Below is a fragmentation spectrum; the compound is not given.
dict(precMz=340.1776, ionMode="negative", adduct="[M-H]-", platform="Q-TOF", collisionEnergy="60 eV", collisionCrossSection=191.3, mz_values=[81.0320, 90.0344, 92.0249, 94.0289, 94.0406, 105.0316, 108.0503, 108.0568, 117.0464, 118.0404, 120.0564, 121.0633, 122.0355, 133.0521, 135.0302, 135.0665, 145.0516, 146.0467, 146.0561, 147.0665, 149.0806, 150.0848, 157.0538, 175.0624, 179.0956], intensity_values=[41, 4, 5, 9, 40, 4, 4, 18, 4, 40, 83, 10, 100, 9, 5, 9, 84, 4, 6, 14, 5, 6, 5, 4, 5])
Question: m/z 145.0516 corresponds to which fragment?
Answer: C7H5N4-
Question: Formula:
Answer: C18H23N5O2
Question: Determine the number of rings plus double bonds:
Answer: 10
Question: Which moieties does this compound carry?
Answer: amide; methoxy; tertiary amine; benzene ring; pyrrolidine
Question: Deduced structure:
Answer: COC1CC(c2ncn[nH]2)N(CC(=O)N2CCc3ccccc3C2)C1
